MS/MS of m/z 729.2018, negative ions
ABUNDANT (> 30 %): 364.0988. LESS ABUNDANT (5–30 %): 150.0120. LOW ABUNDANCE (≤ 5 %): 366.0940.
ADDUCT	[2M-H]-
NEUTRAL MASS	365.1043
FORMULA	C19H16ClN5O
RDBE	14
SMILES	CC(NC(=O)c1cc2c(Cl)cccc2[nH]1)c1ccc(-n2cncn2)cc1
INSTRUMENT	Bruker timsTOF Pro 2
COLLISION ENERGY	20/40/60 eV combined
CCS	254.3
